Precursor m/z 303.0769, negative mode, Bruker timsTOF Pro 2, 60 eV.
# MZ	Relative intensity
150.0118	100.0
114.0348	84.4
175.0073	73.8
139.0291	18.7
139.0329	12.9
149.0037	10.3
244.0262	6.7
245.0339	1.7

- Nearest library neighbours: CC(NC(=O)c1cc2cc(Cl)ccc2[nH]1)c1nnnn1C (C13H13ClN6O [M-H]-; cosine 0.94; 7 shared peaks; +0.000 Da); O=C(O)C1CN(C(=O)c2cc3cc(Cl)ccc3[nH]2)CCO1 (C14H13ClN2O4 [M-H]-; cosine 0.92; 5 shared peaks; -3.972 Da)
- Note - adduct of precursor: [M-H]-
- Formula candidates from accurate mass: C13H13ClN6O (+0.8 ppm), C7H18Cl2N6O3 (+8.0 ppm), C12H14F2N2O5 (-9.5 ppm); 61 CHNOPSFCl formulas within 10 ppm
- Based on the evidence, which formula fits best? C13H13ClN6O
- What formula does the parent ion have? C13H12ClN6O-
- Assign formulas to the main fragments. 175.0073 C9H4ClN2-; 150.0118 C8H5ClN-; 114.0348 C8H4N-
- Known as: 6-chloro-N-[1-(1-methyl-1H-1,2,3,4-tetrazol-5-yl)ethyl]-1H-indole-2-carboxamide
- SMILES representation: CC(NC(=O)c1cc2ccc(Cl)cc2[nH]1)c1nnnn1C
